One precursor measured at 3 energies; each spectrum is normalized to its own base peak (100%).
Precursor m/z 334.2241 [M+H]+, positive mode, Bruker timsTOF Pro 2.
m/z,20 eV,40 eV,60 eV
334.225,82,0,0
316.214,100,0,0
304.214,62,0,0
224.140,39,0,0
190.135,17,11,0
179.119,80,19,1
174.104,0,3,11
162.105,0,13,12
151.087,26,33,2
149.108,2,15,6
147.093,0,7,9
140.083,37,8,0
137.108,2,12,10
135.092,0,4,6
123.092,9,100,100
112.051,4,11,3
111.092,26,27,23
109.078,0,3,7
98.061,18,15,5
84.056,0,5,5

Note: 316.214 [C17H26N5O+] is the top peak at low CE, replaced by 123.092 [C7H11N2+] once the energy is high.
Annotate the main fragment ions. 316.214 C17H26N5O+, 304.214 C16H26N5O+, 224.140 C11H18N3O2+, 190.135 C11H16N3+, 179.119 C10H15N2O+, 174.104 C10H12N3+, 162.105 C9H12N3+, 151.087 C8H11N2O+
Candidate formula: C17H27N5O2
Top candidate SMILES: Cc1c(C2OCCC2NCc2noc(CC(C)C)n2)c(C)nn1C
